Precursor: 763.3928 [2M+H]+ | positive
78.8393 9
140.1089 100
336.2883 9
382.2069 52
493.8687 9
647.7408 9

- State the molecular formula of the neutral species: C23H27NO4
- Suggested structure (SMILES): c1ccccc1-c1ccccc1OCCC(=O)N1CCCC(CCC(=O)O)C1
- Annotated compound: 3-[1-(3-{[1,1'-biphenyl]-2-yloxy}propanoyl)piperidin-3-yl]propanoic acid
- Which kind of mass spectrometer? Bruker timsTOF Pro 2
- Collision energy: 60 eV
- CCS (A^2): 252.1
